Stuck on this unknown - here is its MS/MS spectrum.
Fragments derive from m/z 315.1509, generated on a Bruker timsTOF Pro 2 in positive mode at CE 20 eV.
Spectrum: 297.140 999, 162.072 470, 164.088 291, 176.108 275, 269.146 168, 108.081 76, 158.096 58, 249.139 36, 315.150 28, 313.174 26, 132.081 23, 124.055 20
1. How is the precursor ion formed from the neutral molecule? [M+H]+
2. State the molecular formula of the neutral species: C18H19FN2O2
3. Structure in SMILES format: O=C1C(Nc2cccc(CO)c2)CCCN1c1ccccc1F
